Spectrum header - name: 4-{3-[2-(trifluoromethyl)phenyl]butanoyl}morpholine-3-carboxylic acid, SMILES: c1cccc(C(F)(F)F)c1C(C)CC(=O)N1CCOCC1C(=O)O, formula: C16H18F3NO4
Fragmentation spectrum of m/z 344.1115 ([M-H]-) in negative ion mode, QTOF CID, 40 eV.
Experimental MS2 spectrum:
tall [over 30%]	130.0504 [C5H8NO3-]; 145.0272 [C7H4F3-]; 147.0607 [C10H8F-]; 231.0632
medium [5 to 30%]	68.9953 [CF3-]; 124.0761 [C7H10NO-]; 143.0521; 159.0434 [C8H6F3-]; 187.0724 [C10H10F3-]; 198.0317 [C12H6O3-]; 213.0524
short [up to 5%]	196.0792
CCS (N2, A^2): 182.8
